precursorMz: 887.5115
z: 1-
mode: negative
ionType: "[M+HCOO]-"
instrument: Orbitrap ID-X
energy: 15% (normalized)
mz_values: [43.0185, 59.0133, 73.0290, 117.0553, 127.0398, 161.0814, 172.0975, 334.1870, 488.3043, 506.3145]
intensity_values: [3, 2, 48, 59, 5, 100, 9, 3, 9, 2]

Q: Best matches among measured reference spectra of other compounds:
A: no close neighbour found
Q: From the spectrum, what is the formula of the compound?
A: C43H74N2O14
Q: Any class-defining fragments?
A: 59.0133 = acetate or sugar cross-ring ion
Q: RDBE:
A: 8
Q: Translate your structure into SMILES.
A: O(C1OC(C)C(OC2CC(C)(O)C(O)C(C)O2)C(N(C)C)C1O)C1C(CC=O)CC(C)C(OC2CCC(N(C)C)C(C)O2)C=CC=CCC(C)OC(=O)CC(O)C1OC
Q: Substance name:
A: Spiramycin
